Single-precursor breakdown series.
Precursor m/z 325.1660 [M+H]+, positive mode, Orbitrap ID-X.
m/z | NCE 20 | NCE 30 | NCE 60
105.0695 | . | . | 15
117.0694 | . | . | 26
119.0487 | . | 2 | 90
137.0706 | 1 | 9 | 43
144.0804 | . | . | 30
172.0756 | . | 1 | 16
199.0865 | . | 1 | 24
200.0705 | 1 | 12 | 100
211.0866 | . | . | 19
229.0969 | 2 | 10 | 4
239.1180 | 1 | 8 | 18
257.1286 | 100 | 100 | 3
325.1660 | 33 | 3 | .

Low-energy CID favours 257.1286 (C15H17N2O2+), whereas high-energy CID favours 200.0705 (C12H10NO2+).
FRAGMENTS: 257.1286 C15H17N2O2+, 239.1180 C15H15N2O+, 229.0969 C13H13N2O2+, 211.0866 C13H11N2O+, 200.0705 C12H10NO2+, 199.0865 C12H11N2O+, 172.0756 C11H10NO+, 144.0804 C10H10N+
FORMULA: C18H20N4O2
SMILES: Cc1ccc(-c2cc(CC(=O)NCCCn3ccnc3)no2)cc1
